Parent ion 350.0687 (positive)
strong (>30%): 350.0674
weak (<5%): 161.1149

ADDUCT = [M+H]+
FORMULA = C19H12ClN3O2
INSTRUMENT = Orbitrap ID-X
COLLISION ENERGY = NCE 20%
